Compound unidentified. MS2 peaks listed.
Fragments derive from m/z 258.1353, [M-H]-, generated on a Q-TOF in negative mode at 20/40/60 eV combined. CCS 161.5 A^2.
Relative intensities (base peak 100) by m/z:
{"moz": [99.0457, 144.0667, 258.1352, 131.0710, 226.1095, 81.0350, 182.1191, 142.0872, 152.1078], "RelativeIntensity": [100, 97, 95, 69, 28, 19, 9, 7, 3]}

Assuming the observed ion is [M-H]-, M is 258.1353 + 1.0073 = 259.1426 Da.
The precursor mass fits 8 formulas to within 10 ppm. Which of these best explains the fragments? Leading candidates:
C12H21NO5 +2.3 ppm, 100%
C13H17N5O -2.8 ppm, 20%
C10H18FN5O2 -7.2 ppm, 100%
C11H22N3O2P -9.2 ppm, 71%
C12H22ClN3O -9.9 ppm, 15%
Coverage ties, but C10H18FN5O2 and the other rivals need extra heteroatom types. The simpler C12H21NO5 is right (+2.3 ppm; RDBE 3).
Given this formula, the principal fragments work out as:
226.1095 C11H16NO4-, loss of methanol (CH4O)
144.0667 C6H10NO3-, loss of C6H10O2
131.0710 C6H11O3-, loss of C6H9NO2
99.0457 C5H7O2-, loss of C7H13NO3
81.0350 C5H5O-, loss of C7H15NO4
Match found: C12H21NO5 / COC(C)(C)CC(=O)N1CCOC(CC(=O)O)C1
